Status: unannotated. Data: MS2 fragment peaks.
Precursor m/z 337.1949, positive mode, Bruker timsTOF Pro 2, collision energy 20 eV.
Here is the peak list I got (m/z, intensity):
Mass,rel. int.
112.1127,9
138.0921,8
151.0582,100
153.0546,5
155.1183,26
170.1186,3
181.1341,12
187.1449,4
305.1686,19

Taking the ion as [M+H]+, the neutral mass is 337.1949 - 1.0073 = 336.1876 Da.
Candidates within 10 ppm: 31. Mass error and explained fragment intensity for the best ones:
C18H28N2O2S +1.4 ppm, 98%
C10H24N8O5 +2.0 ppm, 98%
C15H26F2N2O4 +4.6 ppm, 98%
C11H25FN8OS +6.0 ppm, 98%
C13H26F2N6S -9.4 ppm, 82%
Equal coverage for C18H28N2O2S and C10H24N8O5 in the MS/MS; the formula we report is C18H28N2O2S (+1.4 ppm, RDBE 6).
Candidate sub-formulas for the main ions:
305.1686 C17H25N2OS+, loss of methanol (CH4O)
181.1341 C10H17N2O+, loss of C8H12OS
155.1183 C8H15N2O+, loss of C10H14OS
151.0582 C9H11S+, loss of C9H18N2O2
112.1127 C7H14N+, loss of C11H15NO2S
Which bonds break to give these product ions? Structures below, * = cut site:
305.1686 *C1(C)CCCN(C(=O)NC(C)c2ccc(SC)cc2)CC1
181.1341 *C(C)NC(=O)N1CCCC(*)(C)CC1
155.1183 *NC(=O)N1CCCC(*)(C)CC1
151.0582 *C(C)c1ccc(SC)cc1
It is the C18H28N2O2S compound drawn as COC1(C)CCCN(C(=O)NC(C)c2ccc(SC)cc2)CC1.
